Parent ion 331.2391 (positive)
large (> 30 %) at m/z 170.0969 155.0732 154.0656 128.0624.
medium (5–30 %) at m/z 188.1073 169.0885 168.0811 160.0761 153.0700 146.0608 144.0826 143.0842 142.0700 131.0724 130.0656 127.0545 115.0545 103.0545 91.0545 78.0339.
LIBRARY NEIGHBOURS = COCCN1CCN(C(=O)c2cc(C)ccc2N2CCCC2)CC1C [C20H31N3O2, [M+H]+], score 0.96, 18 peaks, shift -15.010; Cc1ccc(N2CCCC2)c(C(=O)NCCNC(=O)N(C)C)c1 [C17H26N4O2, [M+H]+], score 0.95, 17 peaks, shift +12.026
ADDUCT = [M+H]+
NEUTRAL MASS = 330.2307
CANDIDATE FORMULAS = C20H30N2O2 (+3.3 ppm), C10H28F2N8O2 (+4.5 ppm), C15H28F2N6 (-7.7 ppm), C17H31F5 (-8.4 ppm); 13 CHNOPSFCl formulas within 10 ppm
FORMULA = C20H30N2O2
PRECURSOR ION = C20H31N2O2+
SMILES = COC1CCN(C(=O)c2cc(C)ccc2N2CCCC2)CC1(C)C
INSTRUMENT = Bruker timsTOF Pro 2
COLLISION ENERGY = 60 eV
CCS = 182.5
